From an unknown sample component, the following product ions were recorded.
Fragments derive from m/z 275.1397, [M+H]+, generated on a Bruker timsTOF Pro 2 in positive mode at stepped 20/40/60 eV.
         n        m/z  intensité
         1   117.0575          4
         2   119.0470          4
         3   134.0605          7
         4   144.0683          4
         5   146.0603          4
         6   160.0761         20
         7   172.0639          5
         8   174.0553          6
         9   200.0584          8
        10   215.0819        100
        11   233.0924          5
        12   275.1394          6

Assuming [M+H]+, what neutral mass results? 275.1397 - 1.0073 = 274.1324 Da.
Only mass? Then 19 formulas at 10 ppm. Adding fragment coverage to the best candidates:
C7H20ClFN6O2 +1.4 ppm, 71%
C15H18N2O3 +2.5 ppm, 98%
C10H19ClN6O +5.6 ppm, 67%
C9H19N6O2P +6.2 ppm, 90%
C8H15FN8O2 +8.1 ppm, 92%
C15H18N2O3 is favoured by the fragmentation data (+2.5 ppm; RDBE 8).
With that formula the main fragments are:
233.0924 C12H13N2O3+, loss of propene (C3H6)
215.0819 C12H11N2O2+, loss of C3H8O
200.0584 C11H8N2O2+, loss of C4H11O
172.0639 C10H8N2O+, loss of C5H11O2
144.0683 C9H8N2+, loss of C6H11O3
Candidate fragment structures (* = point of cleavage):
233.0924 *OC(=O)c1nc(-c2cccc(OC)c2)[nH]c1C
215.0819 *C(=O)c1nc(-c2cccc(OC)c2)[nH]c1C
Record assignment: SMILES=CCCOC(=O)c1nc(-c2cccc(OC)c2)[nH]c1C; formula=C15H18N2O3
